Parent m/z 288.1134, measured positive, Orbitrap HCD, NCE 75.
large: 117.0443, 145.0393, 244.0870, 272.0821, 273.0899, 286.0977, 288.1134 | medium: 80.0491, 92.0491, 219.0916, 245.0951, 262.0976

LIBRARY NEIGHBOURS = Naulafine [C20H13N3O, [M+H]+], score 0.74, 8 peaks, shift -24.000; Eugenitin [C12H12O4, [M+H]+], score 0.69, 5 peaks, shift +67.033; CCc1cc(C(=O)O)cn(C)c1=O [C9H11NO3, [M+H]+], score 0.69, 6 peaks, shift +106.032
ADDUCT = [M+H]+
NEUTRAL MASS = 287.1059
FORMULA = C18H13N3O
FRAGMENTS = 273.0899 C17H11N3O+, 272.0821 C17H10N3O+, 262.0976 C16H12N3O+, 244.0870 C16H10N3+, 145.0393 C8H5N2O+, 117.0443 C7H5N2+
NEUTRAL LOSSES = C2H2 (acetylene) to 262.0976
CLASS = Organoheterocyclic compounds / Indoles and derivatives
NP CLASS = Alkaloids / Tryptophan alkaloids
NAME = Parvine
SMILES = O=c1c2cnccc2cc2n1CCc1c-2[nH]c2ccccc12
MAIN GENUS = Sarcocephalus
